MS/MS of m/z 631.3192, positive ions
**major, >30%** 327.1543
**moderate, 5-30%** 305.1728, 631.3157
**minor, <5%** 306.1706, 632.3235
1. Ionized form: [2M+Na]+
2. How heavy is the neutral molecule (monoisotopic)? 304.1648
3. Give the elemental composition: C14H20N6O2
4. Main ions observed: 327.1543 C14H20N6NaO2+
5. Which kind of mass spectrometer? Bruker timsTOF Pro 2
6. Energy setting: 20 eV
7. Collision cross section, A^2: 257.2
